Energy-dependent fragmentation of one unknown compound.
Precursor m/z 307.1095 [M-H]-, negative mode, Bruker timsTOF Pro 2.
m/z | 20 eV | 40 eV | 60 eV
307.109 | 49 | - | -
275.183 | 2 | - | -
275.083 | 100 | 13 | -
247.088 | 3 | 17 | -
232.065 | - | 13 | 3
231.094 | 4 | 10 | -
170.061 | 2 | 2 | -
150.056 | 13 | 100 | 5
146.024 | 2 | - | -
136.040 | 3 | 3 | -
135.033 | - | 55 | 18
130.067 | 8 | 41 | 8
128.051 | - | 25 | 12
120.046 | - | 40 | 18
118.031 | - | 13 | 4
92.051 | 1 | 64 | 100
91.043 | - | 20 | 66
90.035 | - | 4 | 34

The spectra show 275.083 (C17H11N2O2-) as the strongest signal at low energy, with 92.051 (C6H6N-) taking its place at high energy.
Fragments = 275.083 C17H11N2O2-, 247.088 C16H11N2O-, 231.094 C16H11N2-, 150.056 C8H8NO2-, 135.033 C7H5NO2-, 130.067 C9H8N-, 128.051 C9H6N-, 120.046 C7H6NO-
Formula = C18H16N2O3
Class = Benzene and substituted derivatives
Smiles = COC(=O)c1ccccc1NC(=O)Cc1c[nH]c2ccccc12
